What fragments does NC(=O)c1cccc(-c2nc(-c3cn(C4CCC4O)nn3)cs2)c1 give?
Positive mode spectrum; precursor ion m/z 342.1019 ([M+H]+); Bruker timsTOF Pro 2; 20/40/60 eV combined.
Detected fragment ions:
70.9953 18
174.0370 24
199.0317 16
217.0430 18
244.0548 100
272.0606 78
314.0963 22
342.1025 36
